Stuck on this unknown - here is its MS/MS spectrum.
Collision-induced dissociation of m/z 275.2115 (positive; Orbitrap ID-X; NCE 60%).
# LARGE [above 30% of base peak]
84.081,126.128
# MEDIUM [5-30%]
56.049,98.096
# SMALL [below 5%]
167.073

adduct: [M+H]+
neutral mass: 274.2045
precursor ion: C17H27N2O+
fragments: 126.128 C8H16N+, 98.096 C6H12N+, 84.081 C5H10N+
diagnostic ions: 84.081 = tetrahydropyridinium (piperidine type)
formula: C17H26N2O
rdbe: 6
class: Amino acids, peptides, and analogues
groups: amide; tertiary amine; benzene ring; piperidine
smiles: CCCN1CCCCC1C(=O)Nc1c(C)cccc1C
name: Ropivacaine
